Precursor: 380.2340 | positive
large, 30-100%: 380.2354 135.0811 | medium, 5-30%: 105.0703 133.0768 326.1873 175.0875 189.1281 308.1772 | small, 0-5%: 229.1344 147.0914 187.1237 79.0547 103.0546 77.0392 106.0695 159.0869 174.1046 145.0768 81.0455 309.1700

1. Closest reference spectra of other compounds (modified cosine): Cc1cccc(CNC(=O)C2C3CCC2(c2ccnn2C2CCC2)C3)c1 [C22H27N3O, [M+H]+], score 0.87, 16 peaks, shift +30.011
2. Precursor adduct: [M+H]+
3. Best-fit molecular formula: C23H29N3O2
4. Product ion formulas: 135.0811 C9H11O+, 133.0768 C8H9N2+, 105.0703 C8H9+
5. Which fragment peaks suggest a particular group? 77.0392 = phenyl
6. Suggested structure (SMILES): COc1cccc(CNC(=O)C2C3CCC2(c2ccnn2C2CCC2)C3)c1C
7. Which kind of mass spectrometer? Bruker timsTOF Pro 2
8. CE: 20/40/60 eV combined
9. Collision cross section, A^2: 197.7
